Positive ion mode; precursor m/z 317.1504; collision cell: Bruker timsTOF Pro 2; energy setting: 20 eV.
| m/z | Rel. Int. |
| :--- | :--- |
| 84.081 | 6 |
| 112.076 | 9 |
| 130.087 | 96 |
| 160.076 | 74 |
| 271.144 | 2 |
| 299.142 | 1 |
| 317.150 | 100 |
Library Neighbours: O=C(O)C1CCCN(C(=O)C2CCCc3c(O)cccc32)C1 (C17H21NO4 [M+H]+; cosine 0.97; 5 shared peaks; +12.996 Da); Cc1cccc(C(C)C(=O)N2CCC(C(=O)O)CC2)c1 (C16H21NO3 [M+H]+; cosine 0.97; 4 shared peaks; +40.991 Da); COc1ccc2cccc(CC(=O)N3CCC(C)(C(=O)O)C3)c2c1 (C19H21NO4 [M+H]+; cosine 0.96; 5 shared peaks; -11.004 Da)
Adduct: [M+H]+
Formula: C17H20N2O4
Fragments: 160.076 C10H10NO+; 130.087 C6H12NO2+; 112.076 C6H10NO+
Smiles: COc1ccc2[nH]cc(CC(=O)N3CCC(C)(C(=O)O)C3)c2c1
Name: 1-[2-(5-methoxy-1H-indol-3-yl)acetyl]-3-methylpyrrolidine-3-carboxylic acid
